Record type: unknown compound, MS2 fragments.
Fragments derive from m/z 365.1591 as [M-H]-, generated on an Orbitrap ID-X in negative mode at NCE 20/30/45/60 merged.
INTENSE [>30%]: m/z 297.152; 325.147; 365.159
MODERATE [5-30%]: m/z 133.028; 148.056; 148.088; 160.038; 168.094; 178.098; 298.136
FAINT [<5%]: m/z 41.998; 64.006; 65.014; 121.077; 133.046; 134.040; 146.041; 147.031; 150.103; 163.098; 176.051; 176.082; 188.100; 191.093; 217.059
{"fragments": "325.147 C18H18FN4O-; 298.136 C17H17FN3O-; 297.152 C17H18FN4-; 168.094 C8H11FN3-; 148.088 C8H10N3-", "formula": "C18H21F3N4O", "rdbe": "9", "groups": "urea; benzene ring; pyrazole; aryl fluoride", "smiles": "CC(C)Cn1ncc(NC(=O)N2CCc3cc(F)ccc3C2)c1C(F)F"}
